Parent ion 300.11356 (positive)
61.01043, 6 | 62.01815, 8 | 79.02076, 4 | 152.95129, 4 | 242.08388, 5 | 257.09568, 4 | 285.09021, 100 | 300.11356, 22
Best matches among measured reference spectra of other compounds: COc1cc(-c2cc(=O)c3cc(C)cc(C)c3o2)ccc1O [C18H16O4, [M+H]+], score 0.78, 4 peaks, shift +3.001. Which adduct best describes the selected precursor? [M+H-H2O]+. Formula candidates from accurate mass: C12H20F4NO2P (+0.2 ppm), C12H15N9S (-0.8 ppm), C19H15N3O2 (+1.3 ppm), C13H21Cl2N5 (-1.7 ppm); 27 CHNOPSFCl formulas within 5 ppm. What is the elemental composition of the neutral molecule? C19H15N3O2. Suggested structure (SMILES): Cn1cc(C2=C(c3cccc(N)c3)C(=O)NC2=O)c2ccccc21. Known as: CP21R7. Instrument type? Orbitrap ID-X. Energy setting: 60% (normalized).
